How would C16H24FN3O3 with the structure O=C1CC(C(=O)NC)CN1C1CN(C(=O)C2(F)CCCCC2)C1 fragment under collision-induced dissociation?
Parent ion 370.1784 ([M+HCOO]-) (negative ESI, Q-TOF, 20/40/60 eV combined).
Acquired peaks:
# LESS ABUNDANT (5–30 %)
370.181,324.173 [C16H23FN3O3-],84.046 [C4H6NO-]
# ABUNDANT (> 30 %)
112.040 [C5H6NO2-]
CCS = 188.5
